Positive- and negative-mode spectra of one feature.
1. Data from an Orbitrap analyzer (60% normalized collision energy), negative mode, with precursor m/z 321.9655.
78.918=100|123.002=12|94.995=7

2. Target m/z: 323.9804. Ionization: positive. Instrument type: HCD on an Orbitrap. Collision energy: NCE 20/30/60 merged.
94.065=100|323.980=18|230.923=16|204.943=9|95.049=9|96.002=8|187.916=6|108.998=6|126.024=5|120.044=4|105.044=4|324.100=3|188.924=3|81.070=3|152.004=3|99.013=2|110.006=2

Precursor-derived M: 322.9728 from 321.9655 as [M-H]-, 322.9731 from 323.9804 as [M+H]+.
Question: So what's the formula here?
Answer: C12H10BrN3OS
Question: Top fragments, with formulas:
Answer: from the [M+H]+ precursor, 230.923 C6H4BrN2OS+; 204.943 C5H6BrN2S+; 187.916 C5H3BrNS+; 108.998 C5H3NS+; 94.065 C6H8N+
Question: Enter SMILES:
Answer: O=C(NN=Cc1ccc(Br)s1)Nc1ccccc1
